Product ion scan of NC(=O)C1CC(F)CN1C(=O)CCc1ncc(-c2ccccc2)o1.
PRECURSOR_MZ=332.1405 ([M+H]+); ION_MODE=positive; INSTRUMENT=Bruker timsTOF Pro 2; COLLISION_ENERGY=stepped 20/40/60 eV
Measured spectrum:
strong (>30%): 103.055 158.061 [C7H9FNO2+] 200.071
medium (5-30%): 117.070 332.141 [C17H19FN3O3+]
weak (<5%): 77.039 [C6H5+] 105.034 172.076 [C11H10NO+]
Ion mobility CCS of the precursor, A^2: 177.1
